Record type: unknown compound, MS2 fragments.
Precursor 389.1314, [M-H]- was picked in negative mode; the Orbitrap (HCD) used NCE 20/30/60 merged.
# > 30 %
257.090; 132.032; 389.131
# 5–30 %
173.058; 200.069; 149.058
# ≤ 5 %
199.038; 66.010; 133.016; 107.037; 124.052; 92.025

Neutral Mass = 390.1400
Precursor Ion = C15H17N8O5-
Formula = C15H18N8O5
Smiles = CNC(=O)c1cnn(-c2nc(N)c3ncn(C4OC(CO)C(O)C4O)c3n2)c1
Name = Regadenoson
